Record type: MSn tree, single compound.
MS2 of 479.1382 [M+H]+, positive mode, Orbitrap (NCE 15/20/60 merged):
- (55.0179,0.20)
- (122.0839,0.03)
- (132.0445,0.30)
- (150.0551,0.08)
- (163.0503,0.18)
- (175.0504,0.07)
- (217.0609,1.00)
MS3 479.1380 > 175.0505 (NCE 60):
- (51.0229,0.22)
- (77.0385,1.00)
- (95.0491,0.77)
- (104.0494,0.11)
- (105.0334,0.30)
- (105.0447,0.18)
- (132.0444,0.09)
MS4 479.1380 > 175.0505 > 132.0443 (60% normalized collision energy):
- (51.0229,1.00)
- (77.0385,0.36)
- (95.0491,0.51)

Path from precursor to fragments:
C24H23N4O5S+ -(C15H16N2O3S)-> C9H7N2O2+ -(CHNO)-> C8H6NO+
1. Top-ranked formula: C24H22N4O5S
2. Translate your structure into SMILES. N(C(=O)CCn1c(=O)[nH]c(=O)c2ccccc21)c1ccc(C)c(NS(=O)(=O)c2ccccc2)c1
